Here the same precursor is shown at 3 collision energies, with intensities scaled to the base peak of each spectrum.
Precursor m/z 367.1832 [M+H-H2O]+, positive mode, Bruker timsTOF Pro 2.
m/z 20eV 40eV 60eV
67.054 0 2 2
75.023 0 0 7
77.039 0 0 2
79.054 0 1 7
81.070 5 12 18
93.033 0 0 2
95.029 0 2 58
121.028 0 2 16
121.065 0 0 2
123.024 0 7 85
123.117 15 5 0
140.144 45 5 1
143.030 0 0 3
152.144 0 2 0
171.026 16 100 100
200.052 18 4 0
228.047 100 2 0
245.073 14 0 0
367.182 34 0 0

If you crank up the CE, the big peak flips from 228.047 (C10H8F2NO3+) to 171.026 (C8H5F2O2+).
Annotate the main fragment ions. 245.073 C10H11F2N2O3+, 228.047 C10H8F2NO3+, 200.052 C9H8F2NO2+, 171.026 C8H5F2O2+, 140.144 C9H18N+, 123.117 C9H15+, 123.024 C7H4FO+, 121.028 C7H5O2+
Identify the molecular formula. C19H26F2N2O4
Suggested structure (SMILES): CC(O)(CNC(=O)CNC(=O)c1ccccc1OC(F)F)C1CCCCC1
